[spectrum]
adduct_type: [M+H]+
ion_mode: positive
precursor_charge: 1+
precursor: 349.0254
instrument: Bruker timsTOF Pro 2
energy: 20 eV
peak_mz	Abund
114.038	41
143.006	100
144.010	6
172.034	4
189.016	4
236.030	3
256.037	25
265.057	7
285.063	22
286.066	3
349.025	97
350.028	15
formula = C13H14ClFN2O2S2
fragments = 143.006 C7H5ClF+, 114.038 C5H8NS+
rdbe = 7
smiles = Cc1cnc(CCNS(=O)(=O)Cc2ccc(F)c(Cl)c2)s1
